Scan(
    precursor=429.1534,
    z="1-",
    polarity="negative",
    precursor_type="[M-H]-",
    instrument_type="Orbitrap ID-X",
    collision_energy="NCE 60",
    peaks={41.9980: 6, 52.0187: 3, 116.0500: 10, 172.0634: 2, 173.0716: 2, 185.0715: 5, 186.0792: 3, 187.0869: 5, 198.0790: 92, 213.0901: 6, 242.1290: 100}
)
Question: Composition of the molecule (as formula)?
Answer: C22H21F3N4O2
Question: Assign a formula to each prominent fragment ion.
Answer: 242.1290 C14H16N3O-; 198.0790 C12H10N2O-; 185.0715 C11H9N2O-; 116.0500 C8H6N-; 41.9980 CNO-
Question: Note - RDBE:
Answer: 13
Question: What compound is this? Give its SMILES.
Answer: Cc1cccc(C2=NC3(CCN(C(=O)Nc4ccccc4C(F)(F)F)CC3)NC2=O)c1
